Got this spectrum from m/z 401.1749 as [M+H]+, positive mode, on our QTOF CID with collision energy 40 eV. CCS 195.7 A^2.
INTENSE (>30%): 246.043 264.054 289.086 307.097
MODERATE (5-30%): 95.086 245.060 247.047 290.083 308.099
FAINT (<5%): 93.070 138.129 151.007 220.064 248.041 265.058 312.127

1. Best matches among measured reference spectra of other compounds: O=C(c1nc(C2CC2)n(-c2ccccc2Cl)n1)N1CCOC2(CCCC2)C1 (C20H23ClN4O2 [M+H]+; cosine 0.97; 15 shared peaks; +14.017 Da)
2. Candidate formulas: C24H26F2OS (+1.0 ppm), C13H23F3N6O5 (-1.4 ppm), C21H25ClN4O2 (+2.5 ppm), C11H25FN8O5S (+5.9 ppm), C14H27F6N2O2P (-9.5 ppm); 119 CHNOPSFCl formulas within 10 ppm
3. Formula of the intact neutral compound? C21H25ClN4O2
4. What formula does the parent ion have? C21H26ClN4O2+
5. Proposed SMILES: O=C(c1nc(C2CC2)n(-c2ccccc2Cl)n1)N1CCOC2(CCCCC2)C1
